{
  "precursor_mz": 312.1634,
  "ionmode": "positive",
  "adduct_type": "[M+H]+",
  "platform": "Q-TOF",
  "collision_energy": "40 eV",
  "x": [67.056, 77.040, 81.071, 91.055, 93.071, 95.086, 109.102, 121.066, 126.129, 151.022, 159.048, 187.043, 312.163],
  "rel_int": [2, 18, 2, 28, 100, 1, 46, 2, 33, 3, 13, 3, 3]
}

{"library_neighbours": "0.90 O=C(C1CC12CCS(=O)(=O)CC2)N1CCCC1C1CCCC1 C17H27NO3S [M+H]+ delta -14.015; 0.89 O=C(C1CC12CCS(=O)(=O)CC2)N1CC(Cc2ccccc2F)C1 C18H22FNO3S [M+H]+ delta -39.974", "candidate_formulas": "C13H26FNO4S (-1.7 ppm), C16H25NO3S (+2.0 ppm), C11H26ClN5OS (+4.7 ppm), C8H22ClN9O2 (-7.6 ppm), C13H29NO3S2 (-8.9 ppm); 24 CHNOPSFCl formulas within 10 ppm", "formula": "C16H25NO3S", "fragments": "159.048 C7H11O2S+; 126.129 C8H16N+; 109.102 C8H13+; 93.071 C7H9+; 91.055 C7H7+; 77.040 C6H5+", "groups": "amide, sulfone", "smiles": "O=C(NCC1CC2CCC1C2)C1CC12CCS(=O)(=O)CC2"}
